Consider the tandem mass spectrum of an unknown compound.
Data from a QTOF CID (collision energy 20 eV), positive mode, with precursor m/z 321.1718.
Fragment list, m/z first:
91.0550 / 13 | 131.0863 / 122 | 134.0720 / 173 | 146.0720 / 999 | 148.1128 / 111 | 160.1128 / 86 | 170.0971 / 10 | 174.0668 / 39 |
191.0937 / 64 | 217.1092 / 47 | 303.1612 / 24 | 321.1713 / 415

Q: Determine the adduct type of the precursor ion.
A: [M+H]+
Q: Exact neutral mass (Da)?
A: 320.1637
Q: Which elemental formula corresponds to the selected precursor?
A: C19H21N4O+
Q: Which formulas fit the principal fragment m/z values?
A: 146.0720 C8H8N3+, 134.0720 C7H8N3+, 131.0863 C10H11+
Q: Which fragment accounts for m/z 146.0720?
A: C8H8N3+
Q: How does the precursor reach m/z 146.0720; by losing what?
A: C11H13NO
Q: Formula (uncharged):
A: C19H20N4O
Q: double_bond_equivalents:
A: 12
Q: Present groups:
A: amide, benzene ring, pyridine, pyrazole
Q: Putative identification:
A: 2-{3-methyl-1H-pyrazolo[3,4-b]pyridin-1-yl}-N-[(1R,2S)-1-methyl-2-phenylcyclopropyl]acetamide
Q: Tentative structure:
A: C1C(c2ccccc2)C1(C)NC(=O)Cn1nc(C)c2cccnc21
